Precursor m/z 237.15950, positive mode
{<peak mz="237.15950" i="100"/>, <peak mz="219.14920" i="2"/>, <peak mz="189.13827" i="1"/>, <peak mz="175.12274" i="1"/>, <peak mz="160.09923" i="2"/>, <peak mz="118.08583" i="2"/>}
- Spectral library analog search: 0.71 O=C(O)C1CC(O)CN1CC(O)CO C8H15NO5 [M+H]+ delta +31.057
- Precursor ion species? [M+H]+
- What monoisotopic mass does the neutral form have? 236.1525
- Molecular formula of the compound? C13H20N2O2
- Ring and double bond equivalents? 5
- Can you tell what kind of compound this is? Piperazines
- What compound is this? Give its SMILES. C(O)(CO)CN1CCN(c2ccccc2)CC1
- Instrument: Orbitrap ID-X
- CE: NCE 20
